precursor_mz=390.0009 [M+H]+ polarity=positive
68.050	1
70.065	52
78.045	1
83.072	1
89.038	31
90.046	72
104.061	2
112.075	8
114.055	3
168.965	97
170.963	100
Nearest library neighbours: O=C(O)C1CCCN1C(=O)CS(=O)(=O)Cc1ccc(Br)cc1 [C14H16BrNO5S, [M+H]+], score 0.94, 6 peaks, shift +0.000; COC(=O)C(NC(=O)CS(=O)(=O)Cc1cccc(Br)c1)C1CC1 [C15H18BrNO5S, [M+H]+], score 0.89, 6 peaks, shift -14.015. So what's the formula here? C14H16BrNO5S. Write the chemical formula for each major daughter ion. 168.965 C7H6Br+, 90.046 C7H6+, 70.065 C4H8N+. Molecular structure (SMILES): O=C(O)C1CCCN1C(=O)CS(=O)(=O)Cc1cccc(Br)c1. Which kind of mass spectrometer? Bruker timsTOF Pro 2. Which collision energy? 60 eV. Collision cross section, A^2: 169.2.
